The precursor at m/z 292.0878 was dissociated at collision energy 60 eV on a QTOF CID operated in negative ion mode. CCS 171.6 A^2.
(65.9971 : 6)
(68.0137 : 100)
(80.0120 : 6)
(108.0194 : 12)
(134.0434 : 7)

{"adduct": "[M-H]-", "neutral_mass": "293.0946", "formula": "C12H15N5O2S", "precursor_ion": "C12H14N5O2S-", "fragments": "68.0137 C3H2NO-; 65.9971 C3NO-", "smiles": "CC(C)N1CC(Nc2nnc(-c3ccon3)s2)CC1=O"}
